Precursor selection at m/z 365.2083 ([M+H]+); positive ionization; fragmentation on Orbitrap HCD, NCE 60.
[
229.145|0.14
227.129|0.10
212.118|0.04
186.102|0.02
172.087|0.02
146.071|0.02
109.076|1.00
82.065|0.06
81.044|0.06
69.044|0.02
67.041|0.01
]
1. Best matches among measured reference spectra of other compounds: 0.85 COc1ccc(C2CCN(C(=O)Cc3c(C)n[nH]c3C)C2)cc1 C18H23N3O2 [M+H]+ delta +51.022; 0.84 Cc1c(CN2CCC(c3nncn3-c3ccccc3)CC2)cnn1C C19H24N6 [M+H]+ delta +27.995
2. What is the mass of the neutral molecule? 364.2012
3. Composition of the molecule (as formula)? C20H24N6O
4. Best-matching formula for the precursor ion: C20H25N6O+
5. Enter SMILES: CC(C)(C(=O)N1CCC(c2nc(-c3ccccc3)n[nH]2)CC1)c1cnc[nH]1
